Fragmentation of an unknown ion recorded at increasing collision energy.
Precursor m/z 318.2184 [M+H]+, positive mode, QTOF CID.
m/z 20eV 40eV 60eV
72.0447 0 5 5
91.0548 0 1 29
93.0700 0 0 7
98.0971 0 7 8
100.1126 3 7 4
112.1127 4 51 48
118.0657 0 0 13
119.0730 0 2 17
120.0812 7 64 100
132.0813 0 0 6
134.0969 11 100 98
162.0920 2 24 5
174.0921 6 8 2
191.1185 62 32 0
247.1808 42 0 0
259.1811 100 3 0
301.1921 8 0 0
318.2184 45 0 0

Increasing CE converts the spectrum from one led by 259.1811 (C16H23N2O+) to one led by 120.0812 (C8H10N+).
{"fragments": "259.1811 C16H23N2O+; 247.1808 C15H23N2O+; 191.1185 C11H15N2O+; 162.0920 C10H12NO+; 134.0969 C9H12N+; 120.0812 C8H10N+; 119.0730 C8H9N+; 118.0657 C8H8N+", "formula": "C18H27N3O2", "smiles": "c1ccc(N(CCC(N)=O)CC(=O)N2CCC(C)CC2)cc1C", "name": "3-[(3-methylphenyl)[2-(4-methylpiperidin-1-yl)-2-oxoethyl]amino]propanamide"}
